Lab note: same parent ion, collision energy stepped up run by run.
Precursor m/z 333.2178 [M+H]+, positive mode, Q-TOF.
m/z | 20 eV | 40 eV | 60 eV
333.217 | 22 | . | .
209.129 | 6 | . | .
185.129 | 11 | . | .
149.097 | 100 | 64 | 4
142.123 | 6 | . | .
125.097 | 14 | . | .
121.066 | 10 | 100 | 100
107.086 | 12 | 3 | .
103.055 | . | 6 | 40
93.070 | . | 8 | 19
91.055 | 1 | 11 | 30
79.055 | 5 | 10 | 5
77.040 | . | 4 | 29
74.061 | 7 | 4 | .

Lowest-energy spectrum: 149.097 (C10H13O+) on top. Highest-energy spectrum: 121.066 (C8H9O+) on top.
1. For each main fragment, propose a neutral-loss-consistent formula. 185.129 C9H17N2O2+; 149.097 C10H13O+; 125.097 C8H13O+; 121.066 C8H9O+; 107.086 C8H11+; 103.055 C8H7+; 93.070 C7H9+; 91.055 C7H7+
2. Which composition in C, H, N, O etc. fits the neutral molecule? C19H28N2O3
3. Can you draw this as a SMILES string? O(CC)c1ccc(C(C)NC(=O)NC2CCOC(C3CC3)C2)cc1
4. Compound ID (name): 1-(2-cyclopropyloxan-4-yl)-3-[1-(4-ethoxyphenyl)ethyl]urea
